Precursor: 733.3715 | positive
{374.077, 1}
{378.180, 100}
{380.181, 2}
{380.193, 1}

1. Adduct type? [2M+Na]+
2. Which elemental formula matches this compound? C20H25N3O3
3. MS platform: Bruker timsTOF Pro 2
4. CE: 20 eV
5. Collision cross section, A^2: 259.9
